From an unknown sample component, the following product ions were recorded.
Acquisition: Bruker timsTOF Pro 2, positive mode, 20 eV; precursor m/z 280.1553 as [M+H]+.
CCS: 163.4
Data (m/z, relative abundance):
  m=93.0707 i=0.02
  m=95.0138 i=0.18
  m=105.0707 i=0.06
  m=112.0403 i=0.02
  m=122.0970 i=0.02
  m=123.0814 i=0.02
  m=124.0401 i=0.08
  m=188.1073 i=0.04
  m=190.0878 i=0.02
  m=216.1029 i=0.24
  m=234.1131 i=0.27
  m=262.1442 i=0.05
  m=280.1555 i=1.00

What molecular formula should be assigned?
C15H21NO4
Structure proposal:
CCOC1CC(O)C12CCN(C(=O)c1ccco1)CC2
